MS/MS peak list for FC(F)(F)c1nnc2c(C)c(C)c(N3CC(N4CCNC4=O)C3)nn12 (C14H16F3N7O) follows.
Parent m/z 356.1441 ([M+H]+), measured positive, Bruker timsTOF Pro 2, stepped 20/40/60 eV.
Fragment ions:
mz <- c(87.056, 111.056, 140.083, 224.075, 244.081, 270.097, 327.118, 356.144)
intensity <- c(0.16, 0.06, 0.18, 0.16, 1.00, 0.16, 0.30, 0.92)
label <- c("C3H7N2O+", "C5H7N2O+", "C6H10N3O+", NA, "C9H9F3N5+", "C11H11F3N5+", "C13H14F3N6O+", "C14H17F3N7O+")
CCS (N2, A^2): 175.2
